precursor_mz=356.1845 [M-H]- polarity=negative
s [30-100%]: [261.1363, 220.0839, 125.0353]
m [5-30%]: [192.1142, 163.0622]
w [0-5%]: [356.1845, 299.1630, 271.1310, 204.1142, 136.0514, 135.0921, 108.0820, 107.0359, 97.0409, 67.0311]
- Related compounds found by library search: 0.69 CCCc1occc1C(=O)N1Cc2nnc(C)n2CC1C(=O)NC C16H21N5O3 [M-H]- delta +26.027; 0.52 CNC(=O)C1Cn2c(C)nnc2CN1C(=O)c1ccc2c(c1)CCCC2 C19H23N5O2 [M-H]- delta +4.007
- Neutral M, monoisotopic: 357.1913
- Which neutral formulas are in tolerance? C14H32NO7P (+0.4 ppm), C17H23N7O2 (+1.3 ppm), C13H31N3O6S (-4.4 ppm), C11H25F2N7O4 (-5.1 ppm); 44 CHNOPSFCl formulas within 10 ppm
- Formula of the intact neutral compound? C17H23N7O2
- Name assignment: 7-(1-cyclopentyl-1H-pyrazole-5-carbonyl)-N,3-dimethyl-5H,6H,7H,8H-[1,2,4]triazolo[4,3-a]pyrazine-6-carboxamide
- What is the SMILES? CNC(=O)C1Cn2c(C)nnc2CN1C(=O)c1ccnn1C1CCCC1
- Instrument: Bruker timsTOF Pro 2
- CE: stepped 20/40/60 eV
- CCS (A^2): 185.1
